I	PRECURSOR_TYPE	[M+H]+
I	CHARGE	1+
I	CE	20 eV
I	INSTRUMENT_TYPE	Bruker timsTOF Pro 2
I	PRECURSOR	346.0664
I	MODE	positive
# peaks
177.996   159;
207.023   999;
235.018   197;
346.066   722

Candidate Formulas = C16H12FN3O3S (+2.3 ppm), C14H17FNO4PS (-2.5 ppm), C10H15Cl2F2N5O2 (+5.9 ppm), C12H14ClFN5O2P (+9.7 ppm); 106 CHNOPSFCl formulas within 10 ppm
Formula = C16H12FN3O3S
Precursor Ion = C16H13FN3O3S+
Smiles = O=C(CNC(=O)c1cnc(-c2ccco2)s1)Nc1ccc(F)cc1
